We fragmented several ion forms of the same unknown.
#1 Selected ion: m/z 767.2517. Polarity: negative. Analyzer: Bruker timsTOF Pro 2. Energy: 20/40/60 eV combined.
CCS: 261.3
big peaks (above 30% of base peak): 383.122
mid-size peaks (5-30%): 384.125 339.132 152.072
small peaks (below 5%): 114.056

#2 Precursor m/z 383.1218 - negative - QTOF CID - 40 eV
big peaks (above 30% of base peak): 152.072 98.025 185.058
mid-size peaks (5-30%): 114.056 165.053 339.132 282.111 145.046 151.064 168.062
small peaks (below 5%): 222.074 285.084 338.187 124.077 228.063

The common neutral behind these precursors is 384.1295 from 767.2517 as [2M-H]-; 384.1291 from 383.1218 as [M-H]-.
1. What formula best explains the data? C18H19F3N2O4
2. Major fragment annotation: from the [2M-H]- precursor, 383.122 C18H18F3N2O4-, 152.072 C8H10NO2-
3. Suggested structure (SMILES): CN1C(=O)CC(C(=O)N2CCC(C(=O)O)C2)C1c1ccc(C(F)(F)F)cc1
